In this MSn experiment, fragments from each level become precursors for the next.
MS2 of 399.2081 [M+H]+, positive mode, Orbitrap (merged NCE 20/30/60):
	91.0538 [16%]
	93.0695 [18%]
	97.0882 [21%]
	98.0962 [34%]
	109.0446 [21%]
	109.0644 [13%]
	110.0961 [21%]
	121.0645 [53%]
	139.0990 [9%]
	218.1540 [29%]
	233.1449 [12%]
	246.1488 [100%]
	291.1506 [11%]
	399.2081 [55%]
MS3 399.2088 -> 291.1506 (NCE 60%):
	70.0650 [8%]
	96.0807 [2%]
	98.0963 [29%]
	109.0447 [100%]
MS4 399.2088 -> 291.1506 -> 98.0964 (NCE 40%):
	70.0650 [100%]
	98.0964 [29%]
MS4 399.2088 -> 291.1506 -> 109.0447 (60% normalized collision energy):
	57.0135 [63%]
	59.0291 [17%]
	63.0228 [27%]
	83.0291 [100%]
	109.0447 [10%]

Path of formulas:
C23H28FN2O3+ -(C7H8O)-> C16H20FN2O2+ -(C10H8FNO2)-> C6H12N+
C23H28FN2O3+ -(C7H8O)-> C16H20FN2O2+ -(C9H14N2O2)-> C7H6F+
Empirical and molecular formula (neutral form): C23H27FN2O3
What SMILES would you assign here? c1c(C)cccc1OCC(=O)N1CCCC(C)(C(=O)NCc2cccc(F)c2)C1
Name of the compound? N-[(3-FLUOROPHENYL)METHYL]-3-METHYL-1-[2-(3-METHYLPHENOXY)ACETYL]PIPERIDINE-3-CARBOXAMIDE
